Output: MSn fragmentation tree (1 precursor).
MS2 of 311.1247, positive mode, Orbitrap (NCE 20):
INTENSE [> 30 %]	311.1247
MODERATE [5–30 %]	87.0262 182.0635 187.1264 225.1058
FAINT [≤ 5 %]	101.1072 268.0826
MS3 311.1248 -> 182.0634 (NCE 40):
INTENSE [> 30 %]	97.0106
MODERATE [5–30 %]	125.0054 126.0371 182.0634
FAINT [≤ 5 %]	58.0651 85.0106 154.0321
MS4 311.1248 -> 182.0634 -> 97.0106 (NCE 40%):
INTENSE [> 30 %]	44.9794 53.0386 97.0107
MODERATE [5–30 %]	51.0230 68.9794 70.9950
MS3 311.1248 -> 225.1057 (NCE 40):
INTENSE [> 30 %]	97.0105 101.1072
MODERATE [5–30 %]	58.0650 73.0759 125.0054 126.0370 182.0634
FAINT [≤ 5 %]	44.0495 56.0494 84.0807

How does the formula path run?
C15H23N2OS2+ -(C6H11NS)-> C9H12NOS+ -(C4H7NO)-> C5H5S+
C15H23N2OS2+ -(C4H6S)-> C11H17N2OS+
{"adduct": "[M+H]+", "formula": "C15H22N2OS2", "smiles": "O=C(Cc1ccsc1)N1CCCN(C2CCSC2)CC1"}
